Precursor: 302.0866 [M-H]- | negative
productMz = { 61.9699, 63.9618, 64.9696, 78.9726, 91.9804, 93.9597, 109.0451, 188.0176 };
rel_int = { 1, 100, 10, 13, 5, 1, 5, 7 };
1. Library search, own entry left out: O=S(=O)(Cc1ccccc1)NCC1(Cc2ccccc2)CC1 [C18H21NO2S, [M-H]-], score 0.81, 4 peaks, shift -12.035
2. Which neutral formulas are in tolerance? C10H23Cl2N3OS (0.0 ppm), C11H20F3NOS2 (+0.1 ppm), C13H18FNO4S (-0.6 ppm), C9H17N7OS2 (+0.9 ppm), C7H22N5O2PS2 (-4.5 ppm); 18 CHNOPSFCl formulas within 5 ppm
3. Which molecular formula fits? C13H18FNO4S
4. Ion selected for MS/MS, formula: C13H17FNO4S-
5. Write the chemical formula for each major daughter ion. 188.0176 C10H6NOS-; 64.9696 HO2S-; 63.9618 O2S-
6. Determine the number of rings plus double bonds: 5
7. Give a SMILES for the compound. O=S(=O)(Cc1cccc(F)c1)NCC1(O)CCOCC1
8. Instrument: Orbitrap ID-X
9. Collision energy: NCE 60
